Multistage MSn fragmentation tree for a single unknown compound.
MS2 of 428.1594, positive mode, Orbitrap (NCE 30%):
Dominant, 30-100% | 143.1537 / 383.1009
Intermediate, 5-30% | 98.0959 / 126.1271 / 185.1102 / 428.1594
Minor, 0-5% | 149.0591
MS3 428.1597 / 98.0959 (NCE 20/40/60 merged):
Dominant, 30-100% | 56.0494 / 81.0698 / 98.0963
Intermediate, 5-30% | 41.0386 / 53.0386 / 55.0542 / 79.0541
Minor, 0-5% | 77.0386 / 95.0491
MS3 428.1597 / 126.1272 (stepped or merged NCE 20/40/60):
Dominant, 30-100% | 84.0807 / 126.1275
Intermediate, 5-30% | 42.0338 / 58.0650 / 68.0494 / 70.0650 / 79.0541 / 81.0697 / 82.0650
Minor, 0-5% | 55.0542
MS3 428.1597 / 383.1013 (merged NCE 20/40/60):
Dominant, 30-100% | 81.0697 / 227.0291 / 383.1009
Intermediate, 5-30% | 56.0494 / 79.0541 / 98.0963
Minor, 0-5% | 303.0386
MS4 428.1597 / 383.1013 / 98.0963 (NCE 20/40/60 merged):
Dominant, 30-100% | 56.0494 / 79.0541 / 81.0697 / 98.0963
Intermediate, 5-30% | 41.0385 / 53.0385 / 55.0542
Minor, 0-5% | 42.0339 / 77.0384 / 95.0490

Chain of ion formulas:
C18H24F6N3S+, minus C12H12F6N2S gives C6H12N+
C18H24F6N3S+, minus C10H8F6N2S gives C8H16N+
C18H24F6N3S+, minus C2H7N gives C16H17F6N2S+, minus C10H5F6NS gives C6H12N+
Adduct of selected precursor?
[M+H]+
What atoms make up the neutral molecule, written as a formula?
C18H23F6N3S
What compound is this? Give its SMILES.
CN(C)C1CCCCC1NC(=S)NCc1cc(C(F)(F)F)cc(C(F)(F)F)c1
Any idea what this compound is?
1-(3,5-Bis(trifluoromethyl)benzyl)-3-((1S,2S)-2-(dimethylamino)cyclohexyl)thiourea
